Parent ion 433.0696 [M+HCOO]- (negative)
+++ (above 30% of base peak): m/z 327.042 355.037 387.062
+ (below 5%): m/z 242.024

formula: C16H15F3N2O4S
precursor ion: C17H16F3N2O6S-
neutral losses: CH2O2 (formic acid from the adduct) to 387.062
smiles: O=C(Cc1csc(-c2cccc(C(F)(F)F)c2)n1)NCC(O)C(=O)OC
name: methyl (2S)-2-hydroxy-3-(2-{2-[3-(trifluoromethyl)phenyl]-1,3-thiazol-4-yl}acetamido)propanoate
instrument: Bruker timsTOF Pro 2
collision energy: 20 eV
ccs: 200.0
